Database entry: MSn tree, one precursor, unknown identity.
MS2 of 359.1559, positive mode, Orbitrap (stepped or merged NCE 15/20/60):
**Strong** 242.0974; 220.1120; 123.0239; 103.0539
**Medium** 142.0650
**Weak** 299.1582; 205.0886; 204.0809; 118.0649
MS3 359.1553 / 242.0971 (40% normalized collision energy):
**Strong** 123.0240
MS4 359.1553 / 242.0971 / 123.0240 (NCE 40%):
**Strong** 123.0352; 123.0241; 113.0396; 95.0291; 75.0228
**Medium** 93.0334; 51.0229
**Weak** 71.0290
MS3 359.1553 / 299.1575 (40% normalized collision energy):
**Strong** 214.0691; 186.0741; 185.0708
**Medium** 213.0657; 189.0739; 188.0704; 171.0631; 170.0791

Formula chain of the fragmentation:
C23H20FN2O+, minus C8H7N gives C15H13FNO+, minus C8H9N gives C7H4FO+
C23H20FN2O+, minus C5 gives C18H20FN2O+
1. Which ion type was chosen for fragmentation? [M+H]+
2. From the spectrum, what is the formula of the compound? C23H19FN2O
3. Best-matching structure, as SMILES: O=C(NCC(c1ccccc1)c1c[nH]c2ccccc12)c1ccccc1F
